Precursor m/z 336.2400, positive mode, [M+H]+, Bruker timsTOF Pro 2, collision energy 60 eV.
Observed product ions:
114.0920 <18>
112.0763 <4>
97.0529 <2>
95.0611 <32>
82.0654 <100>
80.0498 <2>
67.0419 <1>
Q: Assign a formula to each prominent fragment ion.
114.0920 C6H12NO+; 95.0611 C5H7N2+; 82.0654 C5H8N+
Formula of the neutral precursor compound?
C17H29N5O2
Structure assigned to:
1-[(2S,4S)-4-methoxy-1-methylpyrrolidine-2-carbonyl]-4-[(1-methyl-1H-pyrazol-4-yl)methyl]-1,4-diazepane
SMILES:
COC1CC(C(=O)N2CCCN(Cc3cnn(C)c3)CC2)N(C)C1
